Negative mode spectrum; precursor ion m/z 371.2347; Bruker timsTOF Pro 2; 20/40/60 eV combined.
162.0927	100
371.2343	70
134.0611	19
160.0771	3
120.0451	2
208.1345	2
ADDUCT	[M-H]-
NEUTRAL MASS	372.2413
FORMULA	C22H32N2O3
PRECURSOR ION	C22H31N2O3-
FRAGMENTS	162.0927 C10H12NO-; 134.0611 C8H8NO-
SMILES	CC1CCN(C(=O)C2CCC(NC(=O)C(C)(C)C)CC2)c2c(O)cccc21
